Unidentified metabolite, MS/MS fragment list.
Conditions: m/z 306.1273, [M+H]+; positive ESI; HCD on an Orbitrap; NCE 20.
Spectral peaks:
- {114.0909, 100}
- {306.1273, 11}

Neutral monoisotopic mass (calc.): 305.1198
Q: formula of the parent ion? C15H20N3O2S+
Major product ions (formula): 114.0909 C6H12NO+
If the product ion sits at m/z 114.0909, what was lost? C9H8N2OS
Based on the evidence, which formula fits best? C15H19N3O2S
What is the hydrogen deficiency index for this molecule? 8
Identify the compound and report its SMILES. O1CCN(CCSc2nnc(-c3ccc(C)cc3)o2)CC1
